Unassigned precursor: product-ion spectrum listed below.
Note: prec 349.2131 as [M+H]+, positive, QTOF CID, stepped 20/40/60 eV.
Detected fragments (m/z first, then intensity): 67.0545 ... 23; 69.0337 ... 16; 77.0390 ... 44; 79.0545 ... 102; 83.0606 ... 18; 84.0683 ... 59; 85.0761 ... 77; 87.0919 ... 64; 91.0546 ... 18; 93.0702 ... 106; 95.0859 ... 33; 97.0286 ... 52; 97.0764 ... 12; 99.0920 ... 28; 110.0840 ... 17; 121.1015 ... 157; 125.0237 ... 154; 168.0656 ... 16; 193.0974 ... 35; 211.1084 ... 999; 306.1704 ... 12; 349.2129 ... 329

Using [M+H]+, the arithmetic 349.2131 - 1.0073 gives 348.2058 Da for M.
Searched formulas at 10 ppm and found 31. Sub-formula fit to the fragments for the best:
C12H28N8O2S +0.7 ppm, 98%
C19H28N2O4 +2.6 ppm, 100%
C13H29N6O3P +5.6 ppm, 98%
C12H25FN8O3 +7.1 ppm, 98%
C15H30FN4O2P -9.2 ppm, 98%
Tie-break: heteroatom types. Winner C19H28N2O4 (+2.6 ppm, RDBE 7); runner-up C12H28N8O2S needs more element kinds.
Main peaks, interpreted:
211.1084 C10H15N2O3+, loss of C9H14O
125.0237 C6H5O3+, loss of C13H24N2O
121.1015 C9H13+, loss of C10H16N2O4
97.0286 C5H5O2+, loss of C14H24N2O2
93.0702 C7H9+, loss of C12H20N2O4
87.0919 C4H11N2+, loss of C15H18O4
85.0761 C4H9N2+, loss of C15H20O4
84.0683 C4H8N2+, loss of C15H21O4
79.0545 C6H7+, loss of C13H22N2O4
Substructure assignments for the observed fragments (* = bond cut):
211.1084 *N1CCN(Cc2cc(=O)c(O)co2)CC1
125.0237 *Cc1cc(=O)c(O)co1
97.0286 *c1cc(=O)c(*)co1
87.0919 *N1CCN(*)CC1
The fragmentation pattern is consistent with O=C(CCC1CCCCC1)N1CCN(Cc2cc(=O)c(O)co2)CC1, formula C19H28N2O4.
